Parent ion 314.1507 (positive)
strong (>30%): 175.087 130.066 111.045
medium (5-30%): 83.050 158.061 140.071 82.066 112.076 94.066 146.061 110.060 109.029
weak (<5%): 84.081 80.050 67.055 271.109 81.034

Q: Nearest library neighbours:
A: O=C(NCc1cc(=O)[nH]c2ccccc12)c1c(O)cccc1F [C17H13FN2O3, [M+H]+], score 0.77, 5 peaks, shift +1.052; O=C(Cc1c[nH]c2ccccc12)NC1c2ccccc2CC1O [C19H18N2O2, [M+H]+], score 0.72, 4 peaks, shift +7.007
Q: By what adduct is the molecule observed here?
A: [M+H]+
Q: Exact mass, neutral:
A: 313.1426
Q: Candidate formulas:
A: C17H19N3O3 (+2.5 ppm), C13H23F3NO2P (+5.0 ppm), C11H20N7O2P (+5.8 ppm), C12H17F2N7O (-9.1 ppm); 34 CHNOPSFCl formulas within 10 ppm
Q: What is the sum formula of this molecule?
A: C17H19N3O3
Q: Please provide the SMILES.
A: O=C(NCc1cc(=O)[nH]c2ccccc12)C12CNCC1COC2
Q: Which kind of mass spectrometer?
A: Bruker timsTOF Pro 2
Q: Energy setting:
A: 40 eV
Q: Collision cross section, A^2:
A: 179.0
